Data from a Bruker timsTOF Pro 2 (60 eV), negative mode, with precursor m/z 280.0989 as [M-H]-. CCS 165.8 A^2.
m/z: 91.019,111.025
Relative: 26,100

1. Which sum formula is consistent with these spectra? C14H16FNO4
2. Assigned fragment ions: 111.025 C6H4FO-, 91.019 C6H3O-
3. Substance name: 2-{[2-(2-fluorophenoxy)propyl]carbamoyl}cyclopropane-1-carboxylic acid
4. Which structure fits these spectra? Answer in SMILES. CC(CNC(=O)C1CC1C(=O)O)Oc1ccccc1F
